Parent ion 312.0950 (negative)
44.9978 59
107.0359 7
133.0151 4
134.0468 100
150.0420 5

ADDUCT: [M+HCOO]-
FORMULA: C10H13N5O4
FRAGMENTS: 150.0420 C5H4N5O-, 134.0468 C5H4N5-, 133.0151 C5HN4O-, 107.0359 C4H3N4-
INSTRUMENT: Orbitrap ID-X
COLLISION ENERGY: NCE 60
